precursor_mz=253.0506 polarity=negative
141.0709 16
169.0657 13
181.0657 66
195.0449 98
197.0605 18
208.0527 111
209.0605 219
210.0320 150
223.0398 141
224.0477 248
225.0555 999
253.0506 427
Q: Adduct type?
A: [M-H]-
Q: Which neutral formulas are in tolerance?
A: C15H10O4 (-0.1 ppm), C10H11ClN4O2 (+3.2 ppm), C8H16ClN2O3P (-3.3 ppm), C9H11N4O3P (+3.9 ppm), C8H7F5N4 (-4.8 ppm); 15 CHNOPSFCl formulas within 5 ppm
Q: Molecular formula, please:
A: C15H10O4
Q: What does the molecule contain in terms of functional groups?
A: ketone; phenol; benzene ring
Q: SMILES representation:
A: Cc1c(O)cc2c(c1O)C(=O)c1ccccc1C2=O
Q: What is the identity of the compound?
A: Rubiadin
Q: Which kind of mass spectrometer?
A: Orbitrap ID-X, MSn scans merged into one pseudo-MS2
Q: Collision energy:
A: NCE 20/40/60 merged
